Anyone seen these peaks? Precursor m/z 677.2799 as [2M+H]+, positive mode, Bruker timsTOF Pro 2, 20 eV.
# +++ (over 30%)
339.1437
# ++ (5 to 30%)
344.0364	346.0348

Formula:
C16H17F3N4O
